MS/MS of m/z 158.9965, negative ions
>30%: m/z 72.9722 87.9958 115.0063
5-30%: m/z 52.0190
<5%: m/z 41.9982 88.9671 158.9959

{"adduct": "[M-H]-", "neutral_mass": "160.0040", "formula": "C5H5ClN2O2", "smiles": "Cn1ncc(Cl)c1C(=O)O", "name": "4-chloro-1-methyl-1H-pyrazole-5-carboxylic acid", "instrument": "Orbitrap ID-X, MSn scans merged into one pseudo-MS2", "collision_energy": "merged NCE 15/20/40/60"}
